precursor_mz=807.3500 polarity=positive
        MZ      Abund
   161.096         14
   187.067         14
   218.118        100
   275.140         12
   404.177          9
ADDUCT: [2M+H]+
NEUTRAL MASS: 403.1707
FORMULA: C21H23F2N3O3
FRAGMENTS: 218.118 C13H16NO2+; 161.096 C11H13O+
SMILES: CC(C)(C)c1ccc(C(=O)NCC(=O)NCC(=O)Nc2ccc(F)c(F)c2)cc1
INSTRUMENT: Bruker timsTOF Pro 2
COLLISION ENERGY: 40 eV
CCS: 279.1
